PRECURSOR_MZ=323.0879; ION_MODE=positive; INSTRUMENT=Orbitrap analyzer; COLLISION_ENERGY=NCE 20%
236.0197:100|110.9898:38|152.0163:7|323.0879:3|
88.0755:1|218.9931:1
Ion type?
[M+H]+
Elemental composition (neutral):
C15H18N2O2S2
Write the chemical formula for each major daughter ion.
236.0197 C11H10NOS2+; 152.0163 C7H6NOS+; 110.9898 C5H3OS+
Predicted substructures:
amide; tertiary amine; morpholine; thiophene
Proposed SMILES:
c1(C(CNC(=O)c2cccs2)N2CCOCC2)cccs1
